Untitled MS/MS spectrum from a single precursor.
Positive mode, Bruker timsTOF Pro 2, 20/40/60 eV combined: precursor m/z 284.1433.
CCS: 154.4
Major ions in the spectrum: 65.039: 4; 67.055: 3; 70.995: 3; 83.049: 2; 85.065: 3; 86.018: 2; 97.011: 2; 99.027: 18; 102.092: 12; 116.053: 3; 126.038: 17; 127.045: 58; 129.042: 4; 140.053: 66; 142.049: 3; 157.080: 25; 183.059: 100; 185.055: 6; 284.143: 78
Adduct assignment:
[M+H]+
Predicted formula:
C13H21N3O2S
Common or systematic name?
3-[2-(2,4-dimethyl-1,3-thiazol-5-yl)ethyl]-1-[(oxolan-3-yl)methyl]urea
Suggested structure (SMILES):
Cc1nc(C)c(CCNC(=O)NCC2CCOC2)s1
